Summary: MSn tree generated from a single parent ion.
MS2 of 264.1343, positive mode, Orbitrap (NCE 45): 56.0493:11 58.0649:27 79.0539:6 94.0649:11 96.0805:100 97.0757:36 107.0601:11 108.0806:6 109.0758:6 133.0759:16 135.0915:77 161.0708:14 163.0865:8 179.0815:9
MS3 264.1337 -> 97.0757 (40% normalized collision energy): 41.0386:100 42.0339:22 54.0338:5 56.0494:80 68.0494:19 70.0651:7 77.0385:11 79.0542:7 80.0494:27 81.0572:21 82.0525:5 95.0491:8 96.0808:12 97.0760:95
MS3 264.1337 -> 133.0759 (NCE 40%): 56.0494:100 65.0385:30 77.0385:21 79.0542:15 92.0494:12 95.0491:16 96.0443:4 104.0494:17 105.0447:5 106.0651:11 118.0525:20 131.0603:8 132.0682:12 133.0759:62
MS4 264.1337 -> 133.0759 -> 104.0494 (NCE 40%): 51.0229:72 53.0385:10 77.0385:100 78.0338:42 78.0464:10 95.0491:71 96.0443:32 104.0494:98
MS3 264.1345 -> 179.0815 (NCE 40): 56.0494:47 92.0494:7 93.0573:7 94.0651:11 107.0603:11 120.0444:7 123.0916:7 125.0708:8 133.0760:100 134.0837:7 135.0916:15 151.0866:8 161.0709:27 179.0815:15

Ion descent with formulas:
C13H18N3O3+ -(C8H9NO3)-> C5H9N2+
C13H18N3O3+ -(C5H9NO3)-> C8H9N2+ -(CH3N)-> C7H6N+
C13H18N3O3+ -(C4H7NO)-> C9H11N2O2+
adduct	[M+H]+
formula	C13H17N3O3
smiles	Cc1c(C2C(C(=O)O)CC(=O)N2C2CC2)cnn1C
